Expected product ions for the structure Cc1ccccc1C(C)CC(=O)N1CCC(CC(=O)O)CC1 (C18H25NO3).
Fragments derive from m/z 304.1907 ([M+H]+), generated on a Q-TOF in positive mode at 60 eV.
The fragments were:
tall (> 30 %): 82.0659 [C5H8N+]; 91.0547 [C7H7+]; 117.0702 [C9H9+]; 119.0859 [C9H11+]
medium (5–30 %): 77.0392 [C6H5+]; 79.0547 [C6H7+]; 81.0703 [C6H9+]; 85.0652 [C5H9O+]; 93.0705 [C7H9+]; 103.0546 [C8H7+]; 104.0621 [C8H8+]; 115.0545 [C9H7+]
short (≤ 5 %): 67.0546 [C5H7+]; 83.0497 [C5H7O+]; 95.0497 [C6H7O+]; 126.0919 [C7H12NO+]
Ion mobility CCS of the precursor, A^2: 175.7
